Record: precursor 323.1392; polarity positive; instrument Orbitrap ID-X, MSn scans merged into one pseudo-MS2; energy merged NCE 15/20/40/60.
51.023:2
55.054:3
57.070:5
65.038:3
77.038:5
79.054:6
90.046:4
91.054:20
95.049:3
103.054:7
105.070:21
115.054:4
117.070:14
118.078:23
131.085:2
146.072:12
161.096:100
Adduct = [M+H]+
Candidate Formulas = C19H18N2O3 (+0.6 ppm), C11H19F5N2O3 (+1.1 ppm), C13H23ClF4O2 (-1.1 ppm), C16H22ClF3O (+2.5 ppm), C16H19FN2O4 (-3.0 ppm); 24 CHNOPSFCl formulas within 5 ppm
Formula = C19H18N2O3
Fragments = 161.096 C11H13O+, 146.072 C10H10O+, 118.078 C9H10+, 117.070 C9H9+, 91.054 C7H7+
Rdbe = 12
Groups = amide, imide, benzene ring
Smiles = CC(C)(C)c1ccc(C(=O)NN2C(=O)c3ccccc3C2=O)cc1
